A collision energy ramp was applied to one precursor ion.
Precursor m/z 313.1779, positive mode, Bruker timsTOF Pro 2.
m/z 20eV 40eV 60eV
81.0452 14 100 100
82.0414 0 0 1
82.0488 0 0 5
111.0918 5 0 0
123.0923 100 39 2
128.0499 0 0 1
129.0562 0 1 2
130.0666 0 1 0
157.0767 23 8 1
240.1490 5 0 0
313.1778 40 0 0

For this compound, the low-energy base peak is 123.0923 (C7H11N2+) and the high-energy base peak is 81.0452 (C4H5N2+).
ADDUCT: [M+H]+
FRAGMENTS: 157.0767 C10H9N2+; 123.0923 C7H11N2+; 81.0452 C4H5N2+
FORMULA: C16H20N6O
SMILES: N(Cc1cnn(C(C)C)c1)c1ccc(-n2cc(CO)nn2)cc1
